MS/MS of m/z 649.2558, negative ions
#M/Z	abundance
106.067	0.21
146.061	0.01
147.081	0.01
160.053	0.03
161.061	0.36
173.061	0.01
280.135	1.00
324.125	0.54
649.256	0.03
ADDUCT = [2M-H]-
NEUTRAL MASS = 325.1314
FORMULA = C19H19NO4
FRAGMENTS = 324.125 C19H18NO4-, 280.135 C18H18NO2-, 161.061 C10H9O2-, 160.053 C10H8O2-, 106.067 C7H8N-
NAME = 2-[3-(5,6-dimethyl-2,3-dihydro-1-benzofuran-3-amido)phenyl]acetic acid
SMILES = Cc1cc2c(cc1C)C(C(=O)Nc1cccc(CC(=O)O)c1)CO2
INSTRUMENT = Bruker timsTOF Pro 2
COLLISION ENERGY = 20/40/60 eV combined
CCS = 250.4
